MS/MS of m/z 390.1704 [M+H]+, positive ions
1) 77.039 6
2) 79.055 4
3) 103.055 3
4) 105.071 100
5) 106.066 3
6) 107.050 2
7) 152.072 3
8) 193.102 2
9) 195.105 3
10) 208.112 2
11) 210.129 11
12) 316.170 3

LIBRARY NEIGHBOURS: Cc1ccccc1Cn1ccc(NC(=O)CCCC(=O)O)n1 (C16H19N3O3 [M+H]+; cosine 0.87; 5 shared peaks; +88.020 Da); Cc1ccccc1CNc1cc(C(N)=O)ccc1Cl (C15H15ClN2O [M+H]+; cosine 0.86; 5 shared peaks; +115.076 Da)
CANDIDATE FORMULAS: C24H23NO4 (+1.1 ppm), C11H26Cl2FN9O (+2.5 ppm), C15H30Cl2FN3O3 (-4.4 ppm), C16H25ClF5N3 (-6.7 ppm); 94 CHNOPSFCl formulas within 10 ppm
FORMULA: C24H23NO4
DIAGNOSTIC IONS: 77.039 = phenyl
RDBE: 14
SMILES: c1c(C)cccc1COc1cccc(CC(=O)Nc2cccc(CC(=O)O)c2)c1
NAME: 2-[3-(2-{3-[(3-methylphenyl)methoxy]phenyl}acetamido)phenyl]acetic acid
INSTRUMENT: Bruker timsTOF Pro 2
COLLISION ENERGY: 40 eV
CCS: 192.0
